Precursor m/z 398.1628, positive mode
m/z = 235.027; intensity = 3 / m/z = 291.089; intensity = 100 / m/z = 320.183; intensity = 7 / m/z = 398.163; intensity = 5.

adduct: [M+H]+
formula: C22H24ClN3O2
precursor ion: C22H25ClN3O2+
rdbe: 12
smiles: Cc1cccc(NC(=O)CCc2nc3cc(Cl)ccc3n(CC(C)C)c2=O)c1
name: 3-(7-chloro-4-isobutyl-3-oxo-3,4-dihydro-2-quinoxalinyl)-N-(3-methylphenyl)propanamide
instrument: Orbitrap ID-X
collision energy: NCE 15%
